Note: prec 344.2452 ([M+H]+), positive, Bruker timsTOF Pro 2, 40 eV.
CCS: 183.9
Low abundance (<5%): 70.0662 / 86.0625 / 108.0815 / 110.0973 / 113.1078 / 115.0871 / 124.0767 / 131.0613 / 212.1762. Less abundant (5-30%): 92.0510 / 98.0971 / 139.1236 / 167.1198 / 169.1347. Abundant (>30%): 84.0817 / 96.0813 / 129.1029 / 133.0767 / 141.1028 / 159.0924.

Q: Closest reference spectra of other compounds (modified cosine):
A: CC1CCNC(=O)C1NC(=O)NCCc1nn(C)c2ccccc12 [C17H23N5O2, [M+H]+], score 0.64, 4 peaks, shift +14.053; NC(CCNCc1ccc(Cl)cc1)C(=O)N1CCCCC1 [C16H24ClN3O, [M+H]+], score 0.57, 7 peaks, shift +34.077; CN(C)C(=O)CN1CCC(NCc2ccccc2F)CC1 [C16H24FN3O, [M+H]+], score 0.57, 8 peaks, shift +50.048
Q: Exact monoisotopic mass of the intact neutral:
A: 343.2372
Q: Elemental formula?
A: C19H29N5O
Q: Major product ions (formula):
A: 159.0924 C10H11N2+; 141.1028 C7H13N2O+; 139.1236 C8H15N2+; 133.0767 C8H9N2+; 129.1029 C6H13N2O+; 98.0971 C6H12N+; 96.0813 C6H10N+; 84.0817 C5H10N+
Q: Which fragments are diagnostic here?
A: 84.0817 = tetrahydropyridinium (piperidine type)
Q: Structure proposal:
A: CC(NC1CCN(CC(=O)N(C)C)CC1)c1nc2ccccc2n1C
